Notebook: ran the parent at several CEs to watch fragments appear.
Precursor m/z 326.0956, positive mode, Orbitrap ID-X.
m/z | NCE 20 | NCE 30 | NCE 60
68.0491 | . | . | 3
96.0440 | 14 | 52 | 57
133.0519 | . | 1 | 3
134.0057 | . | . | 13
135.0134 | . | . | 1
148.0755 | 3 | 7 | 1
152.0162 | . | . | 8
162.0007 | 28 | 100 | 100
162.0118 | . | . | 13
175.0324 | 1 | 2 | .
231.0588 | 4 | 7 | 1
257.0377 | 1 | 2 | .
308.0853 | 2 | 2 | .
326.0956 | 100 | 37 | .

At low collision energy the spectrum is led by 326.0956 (C17H16N3O2S+); at high energy, 162.0007 (C8H4NOS+) takes over.
1. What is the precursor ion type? [M+H]+
2. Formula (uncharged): C17H15N3O2S
3. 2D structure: O=C(c1ccc2ncsc2c1)N1CC(COc2cccnc2)C1
